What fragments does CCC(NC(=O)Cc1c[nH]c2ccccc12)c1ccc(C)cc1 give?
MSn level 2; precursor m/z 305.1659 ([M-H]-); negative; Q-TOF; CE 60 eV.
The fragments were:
MAJOR (over 30%): 116.050 [C8H6N-], 128.051 [C9H6N-]
MODERATE (5 to 30%): 130.066 [C9H8N-]
MINOR (up to 5%): 141.047
Collision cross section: 178.2
